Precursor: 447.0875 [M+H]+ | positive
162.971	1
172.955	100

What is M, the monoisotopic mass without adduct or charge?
446.0800
Formulas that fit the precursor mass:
C22H20Cl2N2O4 (+0.5 ppm), C19H22ClF2N2O2PS (+1.4 ppm), C10H23Cl2F2N6O5P (-2.3 ppm), C13H10F4N10O4 (-4.6 ppm), C12H18Cl2F6N6O (-4.7 ppm); 184 CHNOPSFCl formulas within 5 ppm
Elemental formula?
C22H20Cl2N2O4
Identify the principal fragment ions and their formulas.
172.955 C7H3Cl2O+
Neutral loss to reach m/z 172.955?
C15H18N2O3
Annotation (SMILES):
COc1ccc(N2C(=O)C3CCCCC3C2=O)cc1NC(=O)c1ccc(Cl)cc1Cl
Which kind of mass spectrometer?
Orbitrap ID-X
CE:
NCE 60
